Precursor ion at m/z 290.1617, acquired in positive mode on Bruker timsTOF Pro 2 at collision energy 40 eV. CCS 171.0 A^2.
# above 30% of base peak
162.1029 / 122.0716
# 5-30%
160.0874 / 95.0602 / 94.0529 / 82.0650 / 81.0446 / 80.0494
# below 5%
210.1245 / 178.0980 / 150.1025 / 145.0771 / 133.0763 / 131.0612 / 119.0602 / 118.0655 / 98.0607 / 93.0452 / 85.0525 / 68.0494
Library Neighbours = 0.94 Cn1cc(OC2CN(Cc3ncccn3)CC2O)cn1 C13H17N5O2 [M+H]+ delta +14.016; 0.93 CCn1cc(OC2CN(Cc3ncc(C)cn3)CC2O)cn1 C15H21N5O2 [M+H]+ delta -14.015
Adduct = [M+H]+
Formula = C14H19N5O2
Precursor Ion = C14H20N5O2+
Fragments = 162.1029 C9H12N3+, 160.0874 C9H10N3+, 122.0716 C6H8N3+, 95.0602 C5H7N2+, 94.0529 C5H6N2+
Name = (3R,4R)-4-[(1-ethyl-1H-pyrazol-4-yl)oxy]-1-[(pyrimidin-2-yl)methyl]pyrrolidin-3-ol
Smiles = CCn1cc(OC2CN(Cc3ncccn3)CC2O)cn1
